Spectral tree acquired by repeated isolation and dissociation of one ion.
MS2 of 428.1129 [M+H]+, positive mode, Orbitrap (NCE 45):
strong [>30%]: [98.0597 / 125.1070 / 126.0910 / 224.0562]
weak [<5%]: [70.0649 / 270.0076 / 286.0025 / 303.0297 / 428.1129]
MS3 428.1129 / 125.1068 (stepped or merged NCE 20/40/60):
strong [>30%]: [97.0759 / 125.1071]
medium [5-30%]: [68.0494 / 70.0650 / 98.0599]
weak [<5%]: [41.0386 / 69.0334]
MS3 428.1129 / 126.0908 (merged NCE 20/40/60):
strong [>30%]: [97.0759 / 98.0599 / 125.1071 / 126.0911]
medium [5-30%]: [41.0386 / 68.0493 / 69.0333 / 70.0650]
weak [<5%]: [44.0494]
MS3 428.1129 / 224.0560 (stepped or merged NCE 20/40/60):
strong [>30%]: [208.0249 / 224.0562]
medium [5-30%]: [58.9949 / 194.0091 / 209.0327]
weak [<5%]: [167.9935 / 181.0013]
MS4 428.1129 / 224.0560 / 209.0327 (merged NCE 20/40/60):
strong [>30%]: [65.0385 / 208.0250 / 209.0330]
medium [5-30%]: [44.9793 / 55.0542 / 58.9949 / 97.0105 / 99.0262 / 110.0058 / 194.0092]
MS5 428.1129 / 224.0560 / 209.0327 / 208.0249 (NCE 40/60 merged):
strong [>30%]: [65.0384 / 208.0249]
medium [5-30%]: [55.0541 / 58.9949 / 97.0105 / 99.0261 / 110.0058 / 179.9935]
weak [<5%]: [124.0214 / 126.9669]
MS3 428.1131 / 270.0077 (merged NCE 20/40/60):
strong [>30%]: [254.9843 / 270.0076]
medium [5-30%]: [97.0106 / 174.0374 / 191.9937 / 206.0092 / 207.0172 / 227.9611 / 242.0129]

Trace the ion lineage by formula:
C18H26N3O3S3+, minus C11H13NO3S3 gives C7H13N2+
C18H26N3O3S3+, minus C11H14N2O2S3 gives C7H12NO+
C18H26N3O3S3+, minus C7H12N2O3S gives C11H14NS2+, minus CH3 gives C10H11NS2+, minus H gives C10H10NS2+
C18H26N3O3S3+, minus C7H14N2O2 gives C11H12NOS3+
Question: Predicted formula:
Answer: C18H25N3O3S3
Question: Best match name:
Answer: 4-(4-tert-butyl-1,3-thiazol-2-yl)-N-[3-(2-oxopyrrolidin-1-yl)propyl]thiophene-2-sulfonamide
Question: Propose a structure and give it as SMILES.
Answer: s1cc(-c2nc(C(C)(C)C)cs2)cc1S(=O)(=O)NCCCN1CCCC1=O
